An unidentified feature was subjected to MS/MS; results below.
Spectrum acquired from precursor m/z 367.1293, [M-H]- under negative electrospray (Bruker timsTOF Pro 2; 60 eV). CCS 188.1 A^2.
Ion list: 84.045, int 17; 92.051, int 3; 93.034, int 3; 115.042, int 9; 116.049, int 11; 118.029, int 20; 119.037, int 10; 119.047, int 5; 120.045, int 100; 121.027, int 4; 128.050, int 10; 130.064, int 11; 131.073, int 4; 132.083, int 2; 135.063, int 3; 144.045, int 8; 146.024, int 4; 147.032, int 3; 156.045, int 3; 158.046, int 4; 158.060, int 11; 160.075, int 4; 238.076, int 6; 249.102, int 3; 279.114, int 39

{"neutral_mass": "368.1372", "precursor_ion": "C20H19N2O5-", "fragments": "279.114 C17H15N2O2-; 158.060 C10H8NO-; 130.064 C9H8N-; 120.045 C7H6NO-; 119.037 C7H5NO-; 118.029 C7H4NO-; 116.049 C8H6N-; 84.045 C4H6NO-", "formula": "C20H20N2O5", "rdbe": "12", "groups": "carboxylic acid; amide; lactam; methoxy; benzene ring", "smiles": "COc1ccc(CNC(=O)c2cccc(N3CCCC3=O)c2)cc1C(=O)O"}
